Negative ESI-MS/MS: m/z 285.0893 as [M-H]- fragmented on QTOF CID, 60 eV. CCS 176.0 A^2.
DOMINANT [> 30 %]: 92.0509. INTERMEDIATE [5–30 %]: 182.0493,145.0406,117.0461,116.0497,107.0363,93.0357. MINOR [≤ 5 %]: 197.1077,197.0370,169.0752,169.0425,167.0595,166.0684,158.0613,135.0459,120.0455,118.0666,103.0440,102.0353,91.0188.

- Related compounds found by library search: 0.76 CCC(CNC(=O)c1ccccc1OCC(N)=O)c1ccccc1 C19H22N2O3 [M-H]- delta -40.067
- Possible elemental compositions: C13H19FN2S2 (-2.8 ppm), C15H14N2O4 (+4.3 ppm), C15H15ClN4 (-6.8 ppm), C12H18N2O4S (-7.5 ppm); 39 CHNOPSFCl formulas within 10 ppm
- Molecular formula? C15H14N2O4
- Give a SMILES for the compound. Cc1ccncc1C(=O)N1CCc2occc2C1C(=O)O
